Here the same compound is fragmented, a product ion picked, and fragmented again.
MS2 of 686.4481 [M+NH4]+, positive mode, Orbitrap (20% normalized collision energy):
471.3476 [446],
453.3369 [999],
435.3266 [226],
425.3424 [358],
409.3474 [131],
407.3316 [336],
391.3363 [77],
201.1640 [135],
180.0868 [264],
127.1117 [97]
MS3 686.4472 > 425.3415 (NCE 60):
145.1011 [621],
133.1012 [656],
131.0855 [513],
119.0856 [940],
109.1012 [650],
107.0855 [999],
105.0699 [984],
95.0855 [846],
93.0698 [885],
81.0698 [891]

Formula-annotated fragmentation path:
C36H64NO11+ -(C7H19NO9)-> C29H45O2+
{"formula": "C36H60O11", "class": "Lipids and lipid-like molecules > Prenol lipids > Terpene glycosides", "smiles": "CC(CCC(O)C(C)(C)O)C1CCC2(C)C3CCC4C(C)(C(=O)OC5OC(CO)C(O)C(O)C5O)C(O)CC(O)C45CC35CCC12C"}
